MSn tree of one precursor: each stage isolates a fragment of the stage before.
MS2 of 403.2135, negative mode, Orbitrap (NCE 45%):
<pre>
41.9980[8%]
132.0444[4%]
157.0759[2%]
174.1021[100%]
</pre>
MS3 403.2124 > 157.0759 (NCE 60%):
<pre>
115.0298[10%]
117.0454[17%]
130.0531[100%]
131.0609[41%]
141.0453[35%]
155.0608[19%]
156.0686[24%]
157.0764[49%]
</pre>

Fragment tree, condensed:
C24H27N4O2- -(C14H18N2O2)-> C10H9N2-
{"adduct": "[M-H]-", "formula": "C24H28N4O2", "smiles": "CC(C)CC(C(=O)NCCCc1nc2ccccc2[nH]1)N1Cc2ccccc2C1=O", "name": "N-[3-(1H-benzimidazol-2-yl)propyl]-4-methyl-2-(1-oxo-1,3-dihydro-2H-isoindol-2-yl)pentanamide"}
